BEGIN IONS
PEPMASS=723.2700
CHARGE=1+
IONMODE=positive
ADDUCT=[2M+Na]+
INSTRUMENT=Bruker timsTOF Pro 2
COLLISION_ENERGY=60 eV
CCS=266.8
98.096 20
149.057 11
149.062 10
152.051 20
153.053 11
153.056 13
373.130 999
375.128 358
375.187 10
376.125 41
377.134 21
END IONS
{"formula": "C18H23ClN2O3", "smiles": "O=C(c1cc(N2CCCC2=O)ccc1Cl)N1CCCCC(CO)C1", "name": "1-{4-chloro-3-[3-(hydroxymethyl)azepane-1-carbonyl]phenyl}pyrrolidin-2-one"}
